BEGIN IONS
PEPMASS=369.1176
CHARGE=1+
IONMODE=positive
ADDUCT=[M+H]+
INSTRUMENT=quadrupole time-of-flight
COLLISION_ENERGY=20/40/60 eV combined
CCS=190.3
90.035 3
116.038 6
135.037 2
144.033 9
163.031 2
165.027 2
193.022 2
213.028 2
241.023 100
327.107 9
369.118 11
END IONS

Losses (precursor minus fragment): C2H2O (ketene) to 327.107. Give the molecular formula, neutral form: C16H15F3N4O3. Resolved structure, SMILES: CC(=O)N1CCN(C(=O)c2ccc(-c3noc(C(F)(F)F)n3)cc2)CC1.
